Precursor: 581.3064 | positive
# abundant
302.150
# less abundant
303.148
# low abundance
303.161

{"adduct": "[2M+Na]+", "formula": "C14H21N3O3", "instrument": "Bruker timsTOF Pro 2", "collision_energy": "20 eV", "ccs": "237.3"}
